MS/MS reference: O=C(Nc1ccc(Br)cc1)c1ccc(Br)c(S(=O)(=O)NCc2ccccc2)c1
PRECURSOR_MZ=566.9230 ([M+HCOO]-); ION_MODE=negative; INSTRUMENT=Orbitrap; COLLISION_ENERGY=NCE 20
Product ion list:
520.9159 100 C20H15Br2N2O3S-
78.9183 82 Br-
